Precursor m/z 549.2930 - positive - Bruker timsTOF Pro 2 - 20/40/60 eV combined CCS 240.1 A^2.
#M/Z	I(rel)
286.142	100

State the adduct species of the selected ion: [2M+Na]+
Determine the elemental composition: C15H21NO3
Q: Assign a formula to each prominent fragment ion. 286.142 C15H21NNaO3+
